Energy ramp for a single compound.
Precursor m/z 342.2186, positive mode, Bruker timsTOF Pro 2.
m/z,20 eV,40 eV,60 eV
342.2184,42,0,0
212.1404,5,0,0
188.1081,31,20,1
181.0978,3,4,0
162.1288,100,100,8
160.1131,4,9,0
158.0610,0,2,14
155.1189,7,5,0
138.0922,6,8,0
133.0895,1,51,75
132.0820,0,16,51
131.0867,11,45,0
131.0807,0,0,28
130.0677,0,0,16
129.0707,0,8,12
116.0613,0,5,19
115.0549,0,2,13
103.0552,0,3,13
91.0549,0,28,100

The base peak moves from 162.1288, C11H16N+, at the lowest energy to 91.0549, C7H7+, at the highest.
ADDUCT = [M+H]+
FRAGMENTS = 188.1081 C12H14NO+, 162.1288 C11H16N+, 158.0610 C10H8NO+, 133.0895 C9H11N+, 132.0820 C9H10N+, 131.0867 C10H11+, 130.0677 C9H8N+, 129.0707 C10H9+
FORMULA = C20H27N3O2
SMILES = Cc1noc(C)c1C(C)CNC(=O)N(C)CC1(c2ccccc2)CC1
